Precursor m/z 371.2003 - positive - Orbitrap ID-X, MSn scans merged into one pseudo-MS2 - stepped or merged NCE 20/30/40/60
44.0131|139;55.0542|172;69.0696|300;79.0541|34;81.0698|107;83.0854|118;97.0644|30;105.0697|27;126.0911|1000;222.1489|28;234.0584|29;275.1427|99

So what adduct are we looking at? [M+H]+
Anyone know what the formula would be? C18H30N2O4S
Top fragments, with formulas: 126.0911 C7H12NO+, 69.0696 C5H9+, 55.0542 C4H7+
Tentative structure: O=C(NC1CCC(C(=O)NS(=O)(=O)CC2CCC2)CC1)C1CCCC1
